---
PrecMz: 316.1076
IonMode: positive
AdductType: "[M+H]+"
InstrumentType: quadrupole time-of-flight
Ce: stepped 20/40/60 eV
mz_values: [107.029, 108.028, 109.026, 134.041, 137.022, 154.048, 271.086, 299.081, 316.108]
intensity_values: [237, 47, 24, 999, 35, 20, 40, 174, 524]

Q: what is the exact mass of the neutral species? 315.0995
Which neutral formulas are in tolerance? C14H13F4N3O (+2.7 ppm), C13H18ClF4NO (-3.1 ppm), C12H18N3O5P (+6.1 ppm); 50 CHNOPSFCl formulas within 10 ppm
Neutral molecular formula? C14H13F4N3O
Please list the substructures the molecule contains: amide; tertiary amine; nitrile; benzene ring; pyrrolidine; trifluoromethyl; aryl fluoride
Molecular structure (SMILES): N#Cc1ccc(F)c(CN2CC(C(N)=O)C(C(F)(F)F)C2)c1
